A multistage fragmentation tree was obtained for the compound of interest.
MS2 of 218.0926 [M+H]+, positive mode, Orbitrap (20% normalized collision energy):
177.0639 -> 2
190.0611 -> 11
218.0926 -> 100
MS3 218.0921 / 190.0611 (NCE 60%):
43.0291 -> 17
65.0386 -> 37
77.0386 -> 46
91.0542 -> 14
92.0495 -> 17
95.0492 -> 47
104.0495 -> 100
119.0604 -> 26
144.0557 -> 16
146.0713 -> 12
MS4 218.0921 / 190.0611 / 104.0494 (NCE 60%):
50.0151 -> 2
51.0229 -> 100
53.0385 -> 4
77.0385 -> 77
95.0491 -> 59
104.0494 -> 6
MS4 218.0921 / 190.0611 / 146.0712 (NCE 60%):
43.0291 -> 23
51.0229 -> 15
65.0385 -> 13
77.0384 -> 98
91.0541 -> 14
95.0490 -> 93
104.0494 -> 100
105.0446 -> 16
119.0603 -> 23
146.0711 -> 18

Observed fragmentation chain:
C11H12N3O2+, minus C2H4 gives C9H8N3O2+, minus CO2 gives C8H8N3+
Q: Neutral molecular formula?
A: C11H11N3O2
Q: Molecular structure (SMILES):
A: CCn1cnnc1-c1ccc(C(=O)O)cc1
